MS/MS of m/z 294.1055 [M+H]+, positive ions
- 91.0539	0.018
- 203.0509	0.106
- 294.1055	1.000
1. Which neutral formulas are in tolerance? C7H13F2N9S (-0.2 ppm), C6H15ClF3N7O (+1.2 ppm), C17H15N3S (-1.5 ppm), C11H17ClF5N (+4.3 ppm); 15 CHNOPSFCl formulas within 5 ppm
2. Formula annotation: C17H15N3S
3. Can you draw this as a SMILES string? Cc1cc(SCc2ccccc2)nc(-c2cccnc2)n1
4. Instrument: Orbitrap ID-X
5. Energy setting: 20% (normalized)
